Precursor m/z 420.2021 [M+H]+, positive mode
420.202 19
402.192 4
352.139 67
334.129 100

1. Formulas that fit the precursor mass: C22H29NO7 (+1.0 ppm), C20H31F2NO4S (+1.5 ppm), C21H24F3N5O (+3.6 ppm), C17H31Cl2N7O (-4.5 ppm), C21H32F3NS2 (+4.8 ppm); 55 CHNOPSFCl formulas within 5 ppm
2. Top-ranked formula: C22H29NO7
3. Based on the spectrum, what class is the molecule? Amino acids, peptides, and analogues
4. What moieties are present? carboxylic acid; lactam; methoxy; benzene ring; prenyl
5. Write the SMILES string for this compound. CCC(C)C(C(=O)O)N1Cc2c(OCC=C(C)C)c(C)c(OC)c(C(=O)O)c2C1=O
6. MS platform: Orbitrap ID-X
7. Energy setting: NCE 15
